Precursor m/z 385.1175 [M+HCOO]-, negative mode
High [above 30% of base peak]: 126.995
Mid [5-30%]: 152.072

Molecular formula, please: C16H21ClN2O4. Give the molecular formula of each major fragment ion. 152.072 C8H10NO2-, 126.995 C6H4ClO-. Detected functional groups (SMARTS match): amide; alcohol; benzene ring; piperidine; aryl chloride. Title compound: 2-{1-[3-(4-chlorophenoxy)propanoyl]-3-hydroxypiperidin-3-yl}acetamide. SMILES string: NC(=O)CC1(O)CCCN(C(=O)CCOc2ccc(Cl)cc2)C1. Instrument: Bruker timsTOF Pro 2. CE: 40 eV. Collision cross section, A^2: 188.1.
